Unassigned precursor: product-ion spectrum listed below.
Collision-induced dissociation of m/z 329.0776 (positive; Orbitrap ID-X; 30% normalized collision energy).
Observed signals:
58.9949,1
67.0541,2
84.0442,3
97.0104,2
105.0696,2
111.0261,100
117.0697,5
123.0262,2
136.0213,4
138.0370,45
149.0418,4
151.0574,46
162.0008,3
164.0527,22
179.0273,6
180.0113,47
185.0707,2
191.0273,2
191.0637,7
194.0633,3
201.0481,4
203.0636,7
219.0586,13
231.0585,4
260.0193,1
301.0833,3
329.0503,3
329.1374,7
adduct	[M+H]+
neutral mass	328.0704
precursor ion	C17H17N2OS2+
fragments	219.0586 C11H11N2OS+, 203.0636 C11H11N2S+, 191.0637 C10H11N2S+, 179.0273 C8H7N2OS+, 164.0527 C9H10NS+, 151.0574 C9H11S+, 138.0370 C7H8NS+, 111.0261 C6H7S+
formula	C17H16N2OS2
rdbe	11
groups	amide; benzene ring; thiophene; thiazole
smiles	O=C(c1nc2ccccc2s1)N(CCc1cccs1)C1CC1
